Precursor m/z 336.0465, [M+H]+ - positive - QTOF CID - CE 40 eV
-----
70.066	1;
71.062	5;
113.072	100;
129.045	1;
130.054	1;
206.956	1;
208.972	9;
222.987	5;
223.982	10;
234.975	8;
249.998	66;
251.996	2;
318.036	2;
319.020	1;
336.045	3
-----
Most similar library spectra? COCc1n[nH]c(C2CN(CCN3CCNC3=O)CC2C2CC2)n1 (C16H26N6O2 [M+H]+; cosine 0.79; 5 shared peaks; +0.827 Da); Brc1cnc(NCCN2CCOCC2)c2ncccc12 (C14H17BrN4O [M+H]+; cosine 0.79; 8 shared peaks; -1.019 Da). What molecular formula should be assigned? C13H14BrN5O. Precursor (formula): C13H15BrN5O+. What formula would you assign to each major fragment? 249.998 C10H9BrN3+, 223.982 C8H7BrN3+, 208.972 C8H6BrN2+, 113.072 C5H9N2O+, 71.062 C3H7N2+. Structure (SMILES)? O=C1NCCN1CCNc1ncc(Br)c2cccnc12. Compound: 1-{2-[(5-bromo-1,7-naphthyridin-8-yl)amino]ethyl}imidazolidin-2-one.
